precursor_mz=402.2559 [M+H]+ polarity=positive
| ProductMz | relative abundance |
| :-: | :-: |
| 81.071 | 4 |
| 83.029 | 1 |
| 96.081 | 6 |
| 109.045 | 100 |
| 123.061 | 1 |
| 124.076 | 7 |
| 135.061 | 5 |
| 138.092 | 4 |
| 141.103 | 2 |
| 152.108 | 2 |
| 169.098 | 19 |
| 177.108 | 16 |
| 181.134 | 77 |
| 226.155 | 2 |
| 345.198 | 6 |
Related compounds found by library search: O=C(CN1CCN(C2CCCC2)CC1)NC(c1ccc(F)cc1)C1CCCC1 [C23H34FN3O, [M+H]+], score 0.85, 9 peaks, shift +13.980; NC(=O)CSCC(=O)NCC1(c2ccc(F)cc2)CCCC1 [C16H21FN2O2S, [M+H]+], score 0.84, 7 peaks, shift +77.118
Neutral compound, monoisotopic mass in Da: 401.2479
Possible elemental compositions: C23H32FN3O2 (+1.9 ppm), C21H37FNO3P (-2.2 ppm), C20H36FN3O2S (-6.5 ppm), C18H30F3N7 (-7.1 ppm), C14H36ClN7O4 (-7.7 ppm); 48 CHNOPSFCl formulas within 10 ppm
Write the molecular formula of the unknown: C23H32FN3O2
Give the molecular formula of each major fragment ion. 345.198 C20H26FN2O2+; 177.108 C12H14F+; 169.098 C8H13N2O2+; 138.092 C8H12NO+; 135.061 C9H8F+; 109.045 C7H6F+; 96.081 C6H10N+; 81.071 C6H9+
From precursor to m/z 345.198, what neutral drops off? C3H7N
Canonical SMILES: O=C(CN1CCC(C(=O)NC2CC2)CC1)NC(c1ccc(F)cc1)C1CCCC1
Instrument: Bruker timsTOF Pro 2
Collision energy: 40 eV
Collision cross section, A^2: 207.8
